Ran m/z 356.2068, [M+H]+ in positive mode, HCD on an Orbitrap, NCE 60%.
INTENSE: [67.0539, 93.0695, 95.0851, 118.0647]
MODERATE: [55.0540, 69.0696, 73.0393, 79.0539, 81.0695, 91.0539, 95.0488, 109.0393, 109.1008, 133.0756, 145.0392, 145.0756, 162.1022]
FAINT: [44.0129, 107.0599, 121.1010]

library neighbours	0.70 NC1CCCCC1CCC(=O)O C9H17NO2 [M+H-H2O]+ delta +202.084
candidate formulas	C11H29N7O4S (-1.8 ppm), C13H30ClN5O4 (+2.5 ppm), C12H30N5O5P (+3.0 ppm), C19H25N5O2 (-3.7 ppm), C10H27FN9O2P (-4.0 ppm); 17 CHNOPSFCl formulas within 5 ppm
formula	C19H25N5O2
groups	amide, benzene ring
smiles	Cc1ccc(-c2nnn(CC(=O)NC3CCCC34CCOCC4)n2)cc1
